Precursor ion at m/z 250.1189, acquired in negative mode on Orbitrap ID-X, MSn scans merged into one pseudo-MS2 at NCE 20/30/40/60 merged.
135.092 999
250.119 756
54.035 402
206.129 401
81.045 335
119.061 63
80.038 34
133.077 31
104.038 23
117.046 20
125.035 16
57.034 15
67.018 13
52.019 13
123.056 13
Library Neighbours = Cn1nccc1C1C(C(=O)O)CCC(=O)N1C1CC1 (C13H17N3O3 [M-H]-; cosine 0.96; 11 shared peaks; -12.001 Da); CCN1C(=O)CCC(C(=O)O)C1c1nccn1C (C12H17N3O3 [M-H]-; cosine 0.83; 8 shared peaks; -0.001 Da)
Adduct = [M-H]-
Neutral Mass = 251.1270
Formula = C12H17N3O3
Precursor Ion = C12H16N3O3-
Fragments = 206.129 C11H16N3O-; 135.092 C8H11N2-; 54.035 C3H4N-
Groups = carboxylic acid, lactam, pyrazole
Smiles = CCN1C(=O)CCC(C(=O)O)C1c1ccnn1C
